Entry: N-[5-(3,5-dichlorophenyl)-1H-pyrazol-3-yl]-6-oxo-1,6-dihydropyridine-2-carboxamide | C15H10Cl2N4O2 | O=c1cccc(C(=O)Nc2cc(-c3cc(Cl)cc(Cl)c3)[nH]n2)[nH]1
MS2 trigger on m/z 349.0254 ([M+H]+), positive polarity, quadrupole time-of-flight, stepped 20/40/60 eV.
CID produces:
Intense, 30-100%: 94.030 122.025
Moderate, 5-30%: 66.034 [C4H4N+] 349.026
Faint, 0-5%: 75.011 [C5HN+] 140.008
